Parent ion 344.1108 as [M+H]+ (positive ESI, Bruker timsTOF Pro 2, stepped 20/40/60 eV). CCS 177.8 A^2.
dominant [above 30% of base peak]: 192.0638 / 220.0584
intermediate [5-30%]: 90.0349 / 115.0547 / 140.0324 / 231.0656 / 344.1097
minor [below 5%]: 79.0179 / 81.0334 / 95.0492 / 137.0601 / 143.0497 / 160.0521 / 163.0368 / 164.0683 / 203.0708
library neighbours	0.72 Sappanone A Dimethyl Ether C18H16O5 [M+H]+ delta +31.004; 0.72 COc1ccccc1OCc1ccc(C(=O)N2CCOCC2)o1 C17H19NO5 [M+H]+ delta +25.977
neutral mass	343.1031
formula	C16H16F3NO4
fragments	231.0656 C13H11O4+, 220.0584 C9H9F3NO2+, 192.0638 C8H9F3NO+, 140.0324 C4H5F3NO+, 79.0179 C5H3O+
rdbe	8
groups	amide, methoxy, benzene ring, furan, trifluoromethyl
smiles	FC(F)(F)CN(C)C(=O)c1ccc(COc2ccccc2OC)o1
